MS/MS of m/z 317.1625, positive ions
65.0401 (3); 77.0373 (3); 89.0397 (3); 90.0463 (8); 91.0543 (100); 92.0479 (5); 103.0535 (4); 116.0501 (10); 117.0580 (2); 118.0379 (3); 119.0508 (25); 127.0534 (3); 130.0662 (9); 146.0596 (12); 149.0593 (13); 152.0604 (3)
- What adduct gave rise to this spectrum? [M+H]+
- Neutral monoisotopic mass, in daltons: 316.1535
- Which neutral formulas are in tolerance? C8H25ClN8OS (-2.6 ppm), C16H20N4O3 (+5.3 ppm), C11H18F2N8O (-6.1 ppm), C15H24O7 (+9.6 ppm); 35 CHNOPSFCl formulas within 10 ppm
- Assigned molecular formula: C16H20N4O3
- Any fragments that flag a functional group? 91.0543 = benzyl/tropylium, 77.0373 = phenyl
- Proposed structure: COCc1ccccc1C(=O)N1CC(OC)C(c2c[nH]nn2)C1
- Which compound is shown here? 4-[(3S,4S)-4-methoxy-1-[2-(methoxymethyl)benzoyl]pyrrolidin-3-yl]-1H-1,2,3-triazole
- Instrument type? Bruker timsTOF Pro 2
- Which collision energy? 60 eV
- CCS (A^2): 170.8
